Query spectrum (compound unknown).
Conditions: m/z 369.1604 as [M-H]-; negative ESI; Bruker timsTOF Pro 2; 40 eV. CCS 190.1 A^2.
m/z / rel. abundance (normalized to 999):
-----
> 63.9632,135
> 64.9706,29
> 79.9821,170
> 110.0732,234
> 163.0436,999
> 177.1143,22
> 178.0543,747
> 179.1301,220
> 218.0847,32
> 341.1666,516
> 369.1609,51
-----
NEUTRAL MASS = 370.1675
NEUTRAL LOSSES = CO (carbon monoxide) to 341.1666
FORMULA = C16H26N4O4S
RDBE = 6
GROUPS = lactam, sulfonamide, pyrazole
SMILES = Cc1cc(N2CCCC(NS(=O)(=O)CC3CCCCO3)C2=O)n(C)n1
